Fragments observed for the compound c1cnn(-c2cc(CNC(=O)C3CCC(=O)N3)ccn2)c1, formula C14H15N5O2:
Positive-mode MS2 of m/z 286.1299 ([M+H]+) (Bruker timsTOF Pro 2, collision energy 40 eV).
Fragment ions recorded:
84.0450 (100, C4H6NO+), 86.0609 (6, C4H8NO+), 105.0455 (3, C6H5N2+), 107.0610 (10, C6H7N2+), 117.0451 (3, C7H5N2+), 117.0578 (10), 118.0526 (4, C7H6N2+), 130.0656 (3), 131.0614 (27, C8H7N2+), 145.0703 (4), 146.0718 (37, C8H8N3+), 157.0638 (3), 158.0717 (90, C9H8N3+), 173.0823 (23, C9H9N4+), 175.0984 (92, C9H11N4+), 185.0829 (20, C10H9N4+), 201.0779 (3, C10H9N4O+), 203.0933 (4, C10H11N4O+), 241.1088 (8, C13H13N4O+), 286.1305 (3, C14H16N5O2+)
CCS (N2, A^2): 158.8
